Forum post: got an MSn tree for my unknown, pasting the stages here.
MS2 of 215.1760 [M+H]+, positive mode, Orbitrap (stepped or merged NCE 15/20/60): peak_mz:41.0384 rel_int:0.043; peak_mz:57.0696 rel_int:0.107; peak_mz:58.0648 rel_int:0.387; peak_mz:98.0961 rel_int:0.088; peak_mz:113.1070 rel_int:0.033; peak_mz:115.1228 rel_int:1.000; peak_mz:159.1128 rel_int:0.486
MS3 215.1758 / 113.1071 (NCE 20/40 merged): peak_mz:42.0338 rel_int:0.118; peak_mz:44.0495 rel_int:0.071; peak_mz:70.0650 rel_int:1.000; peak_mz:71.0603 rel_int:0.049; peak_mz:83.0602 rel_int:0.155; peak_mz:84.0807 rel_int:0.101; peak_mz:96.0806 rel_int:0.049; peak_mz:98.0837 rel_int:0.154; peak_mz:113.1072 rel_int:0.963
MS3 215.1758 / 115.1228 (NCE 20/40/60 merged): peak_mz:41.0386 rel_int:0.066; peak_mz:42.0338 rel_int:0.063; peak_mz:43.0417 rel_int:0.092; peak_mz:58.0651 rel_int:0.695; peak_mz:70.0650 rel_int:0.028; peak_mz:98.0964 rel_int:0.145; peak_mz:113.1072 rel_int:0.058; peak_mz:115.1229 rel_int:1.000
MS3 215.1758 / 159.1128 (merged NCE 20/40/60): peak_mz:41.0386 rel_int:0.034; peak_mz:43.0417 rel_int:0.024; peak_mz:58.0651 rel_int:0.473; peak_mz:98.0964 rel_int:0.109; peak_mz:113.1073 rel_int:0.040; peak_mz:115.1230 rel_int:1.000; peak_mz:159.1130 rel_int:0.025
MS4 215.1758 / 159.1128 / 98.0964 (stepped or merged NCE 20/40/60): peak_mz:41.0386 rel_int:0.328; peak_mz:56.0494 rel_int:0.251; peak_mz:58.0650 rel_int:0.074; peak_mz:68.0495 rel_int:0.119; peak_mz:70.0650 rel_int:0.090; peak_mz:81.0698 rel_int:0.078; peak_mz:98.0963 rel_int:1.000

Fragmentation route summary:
C11H23N2O2+, minus C5H10O2 gives C6H13N2+
C11H23N2O2+, minus C5H8O2 gives C6H15N2+
C11H23N2O2+, minus C4H8 gives C7H15N2O2+, minus CH3NO2 gives C6H12N+
1. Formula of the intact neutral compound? C11H22N2O2
2. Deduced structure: O=C(OC(C)(C)C)N1CC(C)NCC1C
